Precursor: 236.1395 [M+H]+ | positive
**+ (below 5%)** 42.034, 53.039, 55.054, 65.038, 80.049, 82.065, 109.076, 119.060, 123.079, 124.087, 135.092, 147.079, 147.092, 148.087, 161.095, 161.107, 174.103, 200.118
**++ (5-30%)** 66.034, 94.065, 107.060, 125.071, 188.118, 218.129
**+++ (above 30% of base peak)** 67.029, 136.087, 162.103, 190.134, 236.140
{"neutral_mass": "235.1321", "candidate_formulas": "C12H17N3O2 (+0.6 ppm), C9H18FN3O3 (-4.2 ppm), C7H18ClN7 (+4.3 ppm)", "formula": "C12H17N3O2", "neutral_losses": "H2O (water) to 218.129, CH2O2 (formic acid (or H2O + CO)) to 190.134", "groups": "carboxylic acid, piperidine, pyrimidine", "name": "1-(4,6-dimethylpyrimidin-2-yl)piperidine-4-carboxylic acid", "smiles": "Cc1cc(C)nc(N2CCC(C(=O)O)CC2)n1", "instrument": "Orbitrap ID-X, MSn scans merged into one pseudo-MS2", "collision_energy": "stepped or merged NCE 20/40/45/60"}
